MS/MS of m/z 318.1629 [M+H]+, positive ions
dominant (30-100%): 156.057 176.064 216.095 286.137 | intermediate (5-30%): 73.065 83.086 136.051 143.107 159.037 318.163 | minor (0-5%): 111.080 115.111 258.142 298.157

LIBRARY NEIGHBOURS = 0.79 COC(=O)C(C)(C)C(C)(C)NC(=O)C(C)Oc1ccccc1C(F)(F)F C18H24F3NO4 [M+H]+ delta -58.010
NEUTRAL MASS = 317.1551
CANDIDATE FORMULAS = C14H21F2N3O3 (+1.7 ppm), C11H22F3N3O4 (-1.9 ppm), C11H26Cl2FN5 (+2.2 ppm); 31 CHNOPSFCl formulas within 10 ppm
FORMULA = C14H21F2N3O3
FRAGMENTS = 286.137 C13H18F2N3O2+, 216.095 C9H12F2N3O+, 176.064 C6H8F2N3O+, 159.037 C6H5F2N2O+, 143.107 C8H15O2+, 83.086 C6H11+, 73.065 C4H9O+
GROUPS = ester, amide, methoxy, pyrazole
SMILES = COC(=O)C(C)(C)C(C)(C)NC(=O)c1cnn(C)c1C(F)F
NAME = methyl 3-{[5-(difluoromethyl)-1-methyl-1H-pyrazol-4-yl]formamido}-2,2,3-trimethylbutanoate
INSTRUMENT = Bruker timsTOF Pro 2
COLLISION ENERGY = 20 eV
CCS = 165.7
